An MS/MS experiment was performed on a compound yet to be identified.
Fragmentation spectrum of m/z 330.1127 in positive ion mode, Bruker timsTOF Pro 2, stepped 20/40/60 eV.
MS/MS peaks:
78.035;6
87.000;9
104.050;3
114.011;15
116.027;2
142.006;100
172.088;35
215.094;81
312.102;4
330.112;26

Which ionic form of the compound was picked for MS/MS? [M+H]+
Formula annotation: C16H16ClN5O
Any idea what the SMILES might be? Cn1cc(Cl)cc1C(=O)NCCc1nc(-c2ccccc2)n[nH]1
